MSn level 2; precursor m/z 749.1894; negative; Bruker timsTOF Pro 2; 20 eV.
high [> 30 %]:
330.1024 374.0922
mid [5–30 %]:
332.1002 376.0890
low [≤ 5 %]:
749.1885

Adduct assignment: [2M-H]-. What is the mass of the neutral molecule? 375.0986. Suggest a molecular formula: C18H18ClN3O4. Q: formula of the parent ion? C36H35Cl2N6O8-. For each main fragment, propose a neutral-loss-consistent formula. 374.0922 C18H17ClN3O4-.
